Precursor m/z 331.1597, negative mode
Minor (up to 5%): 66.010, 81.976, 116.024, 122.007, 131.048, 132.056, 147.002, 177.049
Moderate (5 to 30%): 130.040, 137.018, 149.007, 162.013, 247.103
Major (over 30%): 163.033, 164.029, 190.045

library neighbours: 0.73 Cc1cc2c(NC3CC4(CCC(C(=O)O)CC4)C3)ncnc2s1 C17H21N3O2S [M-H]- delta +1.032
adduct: [M-H]-
formula: C17H24N4OS
precursor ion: C17H23N4OS-
fragments: 247.103 C12H15N4S-, 190.045 C9H8N3S-, 164.029 C7H6N3S-, 163.033 C8H7N2S-, 137.018 C6H5N2S-
groups: amide, piperidine, thiophene, pyrimidine
smiles: Cc1csc2ncnc(NC3CCN(C(=O)CC(C)C)CC3)c12
instrument: Bruker timsTOF Pro 2
collision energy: 60 eV
ccs: 189.1
